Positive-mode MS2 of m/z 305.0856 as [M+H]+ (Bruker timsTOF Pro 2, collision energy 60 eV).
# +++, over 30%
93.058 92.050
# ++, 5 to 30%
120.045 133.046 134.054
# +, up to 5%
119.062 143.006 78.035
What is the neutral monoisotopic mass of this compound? 304.0779. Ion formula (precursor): C16H15ClFN2O+. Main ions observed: 134.054 C9H7F+, 133.046 C9H6F+, 120.045 C7H6NO+. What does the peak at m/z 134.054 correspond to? C9H7F+. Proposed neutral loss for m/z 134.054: C7H8ClN2O. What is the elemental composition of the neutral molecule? C16H14ClFN2O. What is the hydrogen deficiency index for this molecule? 10. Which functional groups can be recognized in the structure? amide; benzene ring; pyridine; aryl fluoride; aryl chloride. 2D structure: O=C(Cc1cccnc1)NC1CC1c1c(F)cccc1Cl.
